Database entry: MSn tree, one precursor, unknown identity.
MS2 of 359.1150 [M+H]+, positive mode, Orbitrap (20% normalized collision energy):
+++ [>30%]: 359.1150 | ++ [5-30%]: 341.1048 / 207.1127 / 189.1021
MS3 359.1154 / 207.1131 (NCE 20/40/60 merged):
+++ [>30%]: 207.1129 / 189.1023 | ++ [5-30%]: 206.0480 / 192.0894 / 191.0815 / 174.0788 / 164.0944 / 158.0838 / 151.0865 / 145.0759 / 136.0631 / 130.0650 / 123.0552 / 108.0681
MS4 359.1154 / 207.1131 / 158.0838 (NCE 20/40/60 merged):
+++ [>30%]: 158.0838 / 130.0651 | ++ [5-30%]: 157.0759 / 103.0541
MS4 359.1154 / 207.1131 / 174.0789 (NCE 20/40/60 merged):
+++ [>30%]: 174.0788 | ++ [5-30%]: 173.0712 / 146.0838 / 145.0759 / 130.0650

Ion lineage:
C19H20ClN2O3+, minus C8H5ClO gives C11H15N2O2+, minus CH5O2 gives C10H10N2+
C19H20ClN2O3+, minus C8H5ClO gives C11H15N2O2+, minus CH5O gives C10H10N2O+
{"formula": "C19H19ClN2O3", "smiles": "COc1ccc(NC(=O)Cc2ccc(Cl)cc2)cc1N1CCCC1=O"}
